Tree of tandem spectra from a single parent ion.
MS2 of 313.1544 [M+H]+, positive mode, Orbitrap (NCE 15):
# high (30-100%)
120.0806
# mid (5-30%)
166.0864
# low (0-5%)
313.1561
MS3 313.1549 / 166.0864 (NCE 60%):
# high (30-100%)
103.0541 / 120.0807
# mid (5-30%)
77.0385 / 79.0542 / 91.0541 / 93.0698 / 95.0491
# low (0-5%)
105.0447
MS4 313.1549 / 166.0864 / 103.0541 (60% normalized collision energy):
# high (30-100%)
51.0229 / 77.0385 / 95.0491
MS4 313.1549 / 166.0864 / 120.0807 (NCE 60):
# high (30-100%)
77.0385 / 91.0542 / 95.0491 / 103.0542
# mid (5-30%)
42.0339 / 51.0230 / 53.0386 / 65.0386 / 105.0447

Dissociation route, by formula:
C18H21N2O3+, minus C9H9NO gives C9H12NO2+, minus CH5NO2 gives C8H7+
C18H21N2O3+, minus C9H9NO gives C9H12NO2+, minus CH2O2 gives C8H10N+
Question: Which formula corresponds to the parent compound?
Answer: C18H20N2O3
Question: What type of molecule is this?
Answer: Amino acids, peptides, and analogues
Question: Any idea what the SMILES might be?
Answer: C(N)(Cc1ccccc1)C(=O)NC(Cc1ccccc1)C(=O)O
Question: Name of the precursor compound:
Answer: H-phe-phe-oh
